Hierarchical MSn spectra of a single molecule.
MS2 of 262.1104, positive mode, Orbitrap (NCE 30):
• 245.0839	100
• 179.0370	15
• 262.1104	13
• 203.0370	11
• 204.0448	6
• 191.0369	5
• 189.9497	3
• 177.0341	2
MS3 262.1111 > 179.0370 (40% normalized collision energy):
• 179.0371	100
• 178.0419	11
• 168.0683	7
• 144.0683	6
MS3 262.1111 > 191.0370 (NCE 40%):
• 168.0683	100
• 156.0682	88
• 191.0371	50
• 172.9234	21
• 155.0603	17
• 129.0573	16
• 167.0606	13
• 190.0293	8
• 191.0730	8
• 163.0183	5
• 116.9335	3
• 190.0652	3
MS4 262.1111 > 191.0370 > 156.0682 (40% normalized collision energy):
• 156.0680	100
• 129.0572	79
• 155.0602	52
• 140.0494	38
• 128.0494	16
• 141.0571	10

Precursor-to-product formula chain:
C14H17ClN3+ -(C5H9N)-> C9H8ClN2+
C14H17ClN3+ -(C4H9N)-> C10H8ClN2+ -(Cl)-> C10H8N2+
Question: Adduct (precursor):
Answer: [M+H]+
Question: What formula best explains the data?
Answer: C14H16ClN3
Question: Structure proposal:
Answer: c1c(Cl)ccc2c(NCC(N)C3CC3)ccnc12
Question: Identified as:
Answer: N2-(7-chloroquinolin-4-yl)-1-cyclopropylethane-1,2-diamine
